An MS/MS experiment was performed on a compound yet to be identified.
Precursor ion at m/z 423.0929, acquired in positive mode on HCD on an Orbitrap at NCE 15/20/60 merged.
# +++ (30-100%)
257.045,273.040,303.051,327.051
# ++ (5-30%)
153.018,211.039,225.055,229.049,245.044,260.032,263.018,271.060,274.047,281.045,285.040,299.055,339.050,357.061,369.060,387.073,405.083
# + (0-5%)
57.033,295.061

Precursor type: [M+H]+. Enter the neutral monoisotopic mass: 422.0849. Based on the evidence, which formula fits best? C19H18O11. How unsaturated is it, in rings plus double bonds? 11. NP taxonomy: Shikimates and Phenylpropanoids > Xanthones. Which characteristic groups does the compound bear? phenol, alcohol, benzene ring. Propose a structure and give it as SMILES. O=c1c2cc(O)c(O)cc2oc2cc(O)c(C3OC(CO)C(O)C(O)C3O)c(O)c12. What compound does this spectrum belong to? Mangiferin.
